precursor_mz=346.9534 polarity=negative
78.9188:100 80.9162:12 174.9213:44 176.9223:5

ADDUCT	[M-H]-
FORMULA	C11H13BrN2O2S2
FRAGMENTS	174.9213 C5H4BrS-, 78.9188 Br-
DIAGNOSTIC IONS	78.9188 = bromide
GROUPS	nitrile; sulfonamide; thiophene; aryl bromide
SMILES	Cc1cc(S(=O)(=O)NC2(C#N)CC2(C)C)sc1Br
INSTRUMENT	Bruker timsTOF Pro 2
COLLISION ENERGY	60 eV
CCS	165.8
